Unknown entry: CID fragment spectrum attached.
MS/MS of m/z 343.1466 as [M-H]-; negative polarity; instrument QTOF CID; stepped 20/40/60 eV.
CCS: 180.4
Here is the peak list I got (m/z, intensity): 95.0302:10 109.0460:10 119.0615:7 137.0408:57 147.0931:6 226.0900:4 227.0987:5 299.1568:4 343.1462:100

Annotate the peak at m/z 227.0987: C14H12FN2-. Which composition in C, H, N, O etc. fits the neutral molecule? C19H21FN2O3. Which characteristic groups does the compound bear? carboxylic acid, tertiary amine, benzene ring, pyridine, morpholine, aryl fluoride. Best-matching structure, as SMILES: C1(C)(C)COC(c2cccc(F)c2)CN1Cc1ncccc1C(=O)O.
